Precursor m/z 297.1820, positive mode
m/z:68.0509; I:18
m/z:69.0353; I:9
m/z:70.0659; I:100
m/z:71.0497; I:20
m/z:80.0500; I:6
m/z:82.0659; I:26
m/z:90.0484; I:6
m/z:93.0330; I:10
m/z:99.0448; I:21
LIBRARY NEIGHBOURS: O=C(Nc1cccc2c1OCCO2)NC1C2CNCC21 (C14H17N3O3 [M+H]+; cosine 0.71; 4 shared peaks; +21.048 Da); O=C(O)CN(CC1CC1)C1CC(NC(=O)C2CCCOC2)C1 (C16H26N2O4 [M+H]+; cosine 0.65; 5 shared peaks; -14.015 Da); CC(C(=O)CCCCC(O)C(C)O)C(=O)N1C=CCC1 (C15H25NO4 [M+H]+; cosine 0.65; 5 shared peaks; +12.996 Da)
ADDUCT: [M+H]+
FORMULA: C15H24N2O4
FRAGMENTS: 99.0448 C5H7O2+, 93.0330 C6H5O+, 90.0484 C7H6+, 82.0659 C5H8N+, 71.0497 C4H7O+, 70.0659 C4H8N+, 69.0353 C4H5O+, 68.0509 C4H6N+
SMILES: O=C(O)CN(CC1CC1)C1CC(NC(=O)C2CCOC2)C1
INSTRUMENT: Bruker timsTOF Pro 2
COLLISION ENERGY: 60 eV
CCS: 176.5
